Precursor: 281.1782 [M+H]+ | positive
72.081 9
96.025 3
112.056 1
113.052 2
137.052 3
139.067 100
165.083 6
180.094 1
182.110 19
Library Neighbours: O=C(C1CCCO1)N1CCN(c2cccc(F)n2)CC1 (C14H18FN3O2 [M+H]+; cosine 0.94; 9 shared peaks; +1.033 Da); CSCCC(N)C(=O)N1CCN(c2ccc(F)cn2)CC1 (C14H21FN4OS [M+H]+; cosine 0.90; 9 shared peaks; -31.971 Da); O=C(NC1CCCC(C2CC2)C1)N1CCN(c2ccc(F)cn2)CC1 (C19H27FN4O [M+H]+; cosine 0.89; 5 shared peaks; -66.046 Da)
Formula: C14H21FN4O
Fragments: 182.110 C9H13FN3+; 165.083 C9H10FN2+; 139.067 C7H8FN2+; 72.081 C4H10N+
Groups: amide; primary amine; pyridine; piperazine; aryl fluoride
Smiles: CC(C)C(N)C(=O)N1CCN(c2ccc(F)cn2)CC1
Name: (2S)-2-amino-1-[4-(5-fluoropyridin-2-yl)piperazin-1-yl]-3-methylbutan-1-one
Instrument: Bruker timsTOF Pro 2
Collision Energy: 40 eV
Ccs: 166.8
